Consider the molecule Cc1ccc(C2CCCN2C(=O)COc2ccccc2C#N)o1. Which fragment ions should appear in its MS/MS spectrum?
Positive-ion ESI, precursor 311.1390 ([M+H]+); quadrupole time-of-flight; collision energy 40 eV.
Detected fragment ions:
```text
(79.055,34%)
(82.066,21%)
(91.055,48%)
(107.086,20%)
(115.055,57%)
(117.070,83%)
(132.045,62%)
(135.081,100%)
```
